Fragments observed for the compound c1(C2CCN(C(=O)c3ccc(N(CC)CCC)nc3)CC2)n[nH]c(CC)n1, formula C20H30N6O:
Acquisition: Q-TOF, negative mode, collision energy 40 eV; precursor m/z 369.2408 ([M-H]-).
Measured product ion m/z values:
135.0802 11
150.1036 100
162.1035 34
177.1151 3
206.1299 13
232.1449 3
311.1630 24
369.2419 94
CCS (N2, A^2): 211.2
